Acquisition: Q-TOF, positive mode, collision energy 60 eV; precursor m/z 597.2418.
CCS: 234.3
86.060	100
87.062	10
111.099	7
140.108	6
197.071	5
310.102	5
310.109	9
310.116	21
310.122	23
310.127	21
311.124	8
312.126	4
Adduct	[2M+Na]+
Neutral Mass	287.1270
Formula	C15H17N3O3
Fragments	310.116 C15H17N3NaO3+; 86.060 C4H8NO+
Smiles	Cc1nc(C2COCCN2C(=O)Cc2ccccc2)no1
Name	1-[3-(5-methyl-1,2,4-oxadiazol-3-yl)morpholin-4-yl]-2-phenylethan-1-one
